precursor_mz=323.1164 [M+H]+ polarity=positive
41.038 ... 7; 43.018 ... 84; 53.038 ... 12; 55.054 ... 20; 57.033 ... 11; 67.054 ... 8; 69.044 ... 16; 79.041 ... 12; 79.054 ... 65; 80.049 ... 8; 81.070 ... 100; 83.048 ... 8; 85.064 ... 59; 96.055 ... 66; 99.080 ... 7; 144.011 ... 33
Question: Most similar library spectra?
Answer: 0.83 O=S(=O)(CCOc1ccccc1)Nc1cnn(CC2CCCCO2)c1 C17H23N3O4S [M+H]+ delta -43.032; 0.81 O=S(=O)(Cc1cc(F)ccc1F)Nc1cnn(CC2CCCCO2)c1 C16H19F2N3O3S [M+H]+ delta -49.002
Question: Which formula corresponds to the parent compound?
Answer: C14H18N4O3S
Question: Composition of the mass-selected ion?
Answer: C14H19N4O3S+
Question: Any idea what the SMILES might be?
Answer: O=S(=O)(Nc1cnn(CC2CCCCO2)c1)c1cccnc1
Question: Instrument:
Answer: Orbitrap ID-X
Question: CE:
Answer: NCE 60
